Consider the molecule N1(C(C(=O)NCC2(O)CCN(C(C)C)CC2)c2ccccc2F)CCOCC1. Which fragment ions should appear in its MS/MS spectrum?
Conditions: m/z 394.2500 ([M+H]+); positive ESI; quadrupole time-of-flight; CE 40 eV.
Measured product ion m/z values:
86.097 55 C5H12N+
194.098 999 C11H13FNO+
292.196 33 C17H25FN2O+
376.242 30 C21H31FN3O2+
Collision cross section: 196.6
